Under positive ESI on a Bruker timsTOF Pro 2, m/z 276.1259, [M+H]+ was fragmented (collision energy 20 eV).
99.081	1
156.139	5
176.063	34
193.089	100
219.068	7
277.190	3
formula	C13H14FN5O
fragments	219.068 C10H8FN4O+; 193.089 C9H10FN4+; 176.063 C9H7FN3+
smiles	O=C(NCc1nc(-c2ccc(F)cc2)n[nH]1)NC1CC1
